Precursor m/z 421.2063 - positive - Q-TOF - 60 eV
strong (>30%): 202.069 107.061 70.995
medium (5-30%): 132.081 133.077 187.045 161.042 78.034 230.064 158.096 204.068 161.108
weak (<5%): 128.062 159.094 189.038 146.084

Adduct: [M+H]+
Precursor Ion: C24H29N4OS+
Formula: C24H28N4OS
Smiles: Cc1ccc(-c2nc(C)c(C(=O)N(C)C3CCN(c4ccccn4)CC3)s2)c(C)c1
